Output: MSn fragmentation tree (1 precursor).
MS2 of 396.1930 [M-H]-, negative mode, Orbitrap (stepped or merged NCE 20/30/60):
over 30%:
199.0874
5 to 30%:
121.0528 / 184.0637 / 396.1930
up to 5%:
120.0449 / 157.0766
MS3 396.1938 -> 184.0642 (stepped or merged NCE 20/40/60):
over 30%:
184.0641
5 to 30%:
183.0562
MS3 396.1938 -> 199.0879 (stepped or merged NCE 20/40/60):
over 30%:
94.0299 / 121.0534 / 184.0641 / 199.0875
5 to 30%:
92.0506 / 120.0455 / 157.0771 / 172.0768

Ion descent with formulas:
C22H26N3O4- -(C11H18NO3)-> C11H8N2O-
C22H26N3O4- -(C10H15NO3)-> C12H11N2O-
Question: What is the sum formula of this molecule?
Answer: C22H27N3O4
Question: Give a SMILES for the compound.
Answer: Cc1cc(Oc2ccncc2)ccc1NC(=O)NCC12CCC(CO)(CC1)OC2
